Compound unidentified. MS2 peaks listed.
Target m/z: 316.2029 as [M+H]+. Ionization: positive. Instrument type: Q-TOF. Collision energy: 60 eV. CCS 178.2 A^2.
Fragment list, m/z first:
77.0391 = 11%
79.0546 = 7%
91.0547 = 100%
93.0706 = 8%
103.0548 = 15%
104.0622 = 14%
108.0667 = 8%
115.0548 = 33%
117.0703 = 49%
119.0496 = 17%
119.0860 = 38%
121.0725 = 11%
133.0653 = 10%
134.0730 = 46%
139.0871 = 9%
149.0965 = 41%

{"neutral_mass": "315.1947", "precursor_ion": "C18H26N3O2+", "fragments": "149.0965 C10H13O+; 134.0730 C7H8N3+; 119.0860 C9H11+; 117.0703 C9H9+; 91.0547 C7H7+", "diagnostic_ions": "91.0547 = benzyl/tropylium; 77.0391 = phenyl", "formula": "C18H25N3O2", "rdbe": "8", "groups": "methoxy, secondary amine, benzene ring, imidazole", "smiles": "COc1ccc(C(C)NCC2CCOC2c2ncc[nH]2)cc1C", "name": "{[(2R,3S)-2-(1H-imidazol-2-yl)oxolan-3-yl]methyl}[1-(4-methoxy-3-methylphenyl)ethyl]amine"}
